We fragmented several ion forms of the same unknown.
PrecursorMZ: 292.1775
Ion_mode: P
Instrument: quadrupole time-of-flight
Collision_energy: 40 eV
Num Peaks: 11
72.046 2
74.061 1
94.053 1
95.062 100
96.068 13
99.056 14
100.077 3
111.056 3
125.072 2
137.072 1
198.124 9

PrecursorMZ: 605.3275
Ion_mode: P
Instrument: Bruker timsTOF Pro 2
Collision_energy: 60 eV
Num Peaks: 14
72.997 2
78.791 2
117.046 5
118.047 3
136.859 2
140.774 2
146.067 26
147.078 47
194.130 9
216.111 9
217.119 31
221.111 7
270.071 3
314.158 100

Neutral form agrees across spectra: 291.1702 from 292.1775 as [M+H]+, 291.1691 from 605.3275 as [2M+Na]+.
formula	C14H21N5O2
fragments	from the [M+H]+ precursor, 198.124 C9H16N3O2+; 111.056 C5H7N2O+; 100.077 C5H10NO+; 99.056 C4H7N2O+; 95.062 C5H7N2+
smiles	Cc1c[nH]nc1CN(C)C1COCC1Oc1cnn(C)c1
name	(3S,4S)-N-methyl-N-[(4-methyl-1H-pyrazol-3-yl)methyl]-4-[(1-methyl-1H-pyrazol-4-yl)oxy]oxolan-3-amine
